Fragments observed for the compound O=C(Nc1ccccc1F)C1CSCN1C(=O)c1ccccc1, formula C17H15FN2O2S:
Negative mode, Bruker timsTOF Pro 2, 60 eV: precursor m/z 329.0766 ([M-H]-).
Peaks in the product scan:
MZ          I(rel) [%]
-----------------------
110.0412    100
84.9752     65
118.0312    33
116.0516    17
119.0511    9
90.0334     7
77.0403     5
176.0189    4
233.0725    4
144.0467    3
164.0207    3
132.0458    3
160.0384    2
148.0231    2
137.0067    2
Ion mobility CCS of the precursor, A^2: 174.7
